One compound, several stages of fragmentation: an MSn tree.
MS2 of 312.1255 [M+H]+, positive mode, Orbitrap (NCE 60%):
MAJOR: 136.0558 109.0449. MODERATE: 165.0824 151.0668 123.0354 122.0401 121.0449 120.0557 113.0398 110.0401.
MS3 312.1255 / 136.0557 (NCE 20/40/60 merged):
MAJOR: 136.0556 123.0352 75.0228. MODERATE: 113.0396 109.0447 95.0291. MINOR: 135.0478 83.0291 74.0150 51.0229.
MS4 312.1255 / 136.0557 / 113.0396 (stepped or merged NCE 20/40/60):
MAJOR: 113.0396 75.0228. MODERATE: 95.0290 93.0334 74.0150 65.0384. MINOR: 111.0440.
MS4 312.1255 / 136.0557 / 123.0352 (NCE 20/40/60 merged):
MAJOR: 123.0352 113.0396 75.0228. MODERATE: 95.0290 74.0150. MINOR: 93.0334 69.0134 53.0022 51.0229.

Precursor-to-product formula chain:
C16H15FN5O+, minus C8H8N4O gives C8H7FN+
Q: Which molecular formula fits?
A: C16H14FN5O
Q: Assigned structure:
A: CC(=NNC(=O)Cn1nc2ccccc2n1)c1ccc(F)cc1
